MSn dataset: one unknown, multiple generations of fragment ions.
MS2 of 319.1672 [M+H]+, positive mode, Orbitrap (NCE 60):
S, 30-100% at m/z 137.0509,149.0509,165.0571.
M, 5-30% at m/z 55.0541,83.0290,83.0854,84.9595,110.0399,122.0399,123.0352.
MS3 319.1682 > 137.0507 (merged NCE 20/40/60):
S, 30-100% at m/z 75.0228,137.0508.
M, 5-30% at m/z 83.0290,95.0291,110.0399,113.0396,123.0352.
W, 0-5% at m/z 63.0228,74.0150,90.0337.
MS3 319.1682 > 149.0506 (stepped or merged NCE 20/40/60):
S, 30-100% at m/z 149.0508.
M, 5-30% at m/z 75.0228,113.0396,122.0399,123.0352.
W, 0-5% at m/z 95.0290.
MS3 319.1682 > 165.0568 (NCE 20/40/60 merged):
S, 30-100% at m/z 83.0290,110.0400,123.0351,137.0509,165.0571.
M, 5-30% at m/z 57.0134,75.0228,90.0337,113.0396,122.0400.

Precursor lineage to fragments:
C15H20FN6O+ -(C8H14N2O)-> C7H6FN4+
Formula: C15H19FN6O
Smiles: O=C(NCc1nnnn1-c1ccc(F)cc1)NC1CCCCC1
